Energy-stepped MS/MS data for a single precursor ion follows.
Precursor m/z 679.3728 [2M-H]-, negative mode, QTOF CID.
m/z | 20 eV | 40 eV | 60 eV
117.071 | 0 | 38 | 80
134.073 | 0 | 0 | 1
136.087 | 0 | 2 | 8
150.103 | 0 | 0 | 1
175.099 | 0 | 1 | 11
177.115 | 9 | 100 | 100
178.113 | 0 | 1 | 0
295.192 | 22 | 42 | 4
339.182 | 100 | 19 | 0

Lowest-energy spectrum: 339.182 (C19H23N4O2-) on top. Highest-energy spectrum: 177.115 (C9H13N4-) on top.
fragments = 339.182 C19H23N4O2-; 295.192 C18H23N4-; 177.115 C9H13N4-; 175.099 C9H11N4-; 117.071 C9H9-
formula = C19H24N4O2
smiles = O=C(O)C1(c2ccccc2)CCN(Cc2nnc3n2CCCCC3)C1
name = 3-phenyl-1-({5H,6H,7H,8H,9H-[1,2,4]triazolo[4,3-a]azepin-3-yl}methyl)pyrrolidine-3-carboxylic acid
